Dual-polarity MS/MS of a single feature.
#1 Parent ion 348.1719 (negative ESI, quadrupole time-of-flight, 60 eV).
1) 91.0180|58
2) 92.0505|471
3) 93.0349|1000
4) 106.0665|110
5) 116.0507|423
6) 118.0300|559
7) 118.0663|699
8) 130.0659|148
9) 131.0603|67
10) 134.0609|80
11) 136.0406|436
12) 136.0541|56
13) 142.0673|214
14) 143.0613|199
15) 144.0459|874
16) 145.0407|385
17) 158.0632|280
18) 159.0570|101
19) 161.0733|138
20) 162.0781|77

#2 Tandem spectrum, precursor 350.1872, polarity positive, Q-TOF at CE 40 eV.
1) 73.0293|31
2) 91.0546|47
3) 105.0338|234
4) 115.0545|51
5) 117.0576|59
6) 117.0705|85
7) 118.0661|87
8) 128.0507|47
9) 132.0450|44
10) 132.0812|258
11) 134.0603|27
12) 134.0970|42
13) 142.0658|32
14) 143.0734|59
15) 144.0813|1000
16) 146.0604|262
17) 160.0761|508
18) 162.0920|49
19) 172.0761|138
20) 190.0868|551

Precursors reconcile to 349.1792 from 348.1719 as [M-H]-, 349.1799 from 350.1872 as [M+H]+.
formula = C21H23N3O2
fragments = from the [M+H]+ precursor, 190.0868 C11H12NO2+, 160.0761 C10H10NO+, 146.0604 C9H8NO+, 144.0813 C10H10N+, 132.0812 C9H10N+
smiles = O=C(NCCc1c[nH]c2ccccc12)c1ccccc1N1CCOCC1
